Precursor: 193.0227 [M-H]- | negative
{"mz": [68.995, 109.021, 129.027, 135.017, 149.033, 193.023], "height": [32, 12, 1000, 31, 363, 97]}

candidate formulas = C11H8ClF (+0.6 ppm), C6H5F3N2O2 (-1.7 ppm), C9H4F2N2O (+4.2 ppm), C7H9F2O2P (-4.4 ppm)
formula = C6H5F3N2O2
precursor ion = C6H4F3N2O2-
smiles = O=C(O)Cn1ccc(C(F)(F)F)n1
instrument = Orbitrap ID-X
collision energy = 20% (normalized)
